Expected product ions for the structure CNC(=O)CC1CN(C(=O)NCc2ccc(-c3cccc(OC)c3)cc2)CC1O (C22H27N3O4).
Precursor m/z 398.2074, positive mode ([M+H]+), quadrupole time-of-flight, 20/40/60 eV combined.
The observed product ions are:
big peaks [> 30 %] | 197.0970
mid-size peaks [5–30 %] | 154.0781, 159.1136
small peaks [≤ 5 %] | 185.0933, 398.2075, 128.0714, 110.0614, 182.0730
Collision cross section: 199.9
